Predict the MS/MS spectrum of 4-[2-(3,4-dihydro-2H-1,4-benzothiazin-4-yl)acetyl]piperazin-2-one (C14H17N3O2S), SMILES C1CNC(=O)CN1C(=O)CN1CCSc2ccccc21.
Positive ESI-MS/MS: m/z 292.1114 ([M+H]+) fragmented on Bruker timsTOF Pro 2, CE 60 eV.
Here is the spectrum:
strong (>30%): 109.011 [C6H5S+] / 136.022 [C7H6NS+] | medium (5-30%): 130.066 [C9H8N+] / 149.030 [C8H7NS+] | weak (<5%): 77.039 [C6H5+] / 118.066 [C8H8N+] / 151.046 [C8H9NS+] / 164.054 [C9H10NS+]
CCS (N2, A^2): 169.1
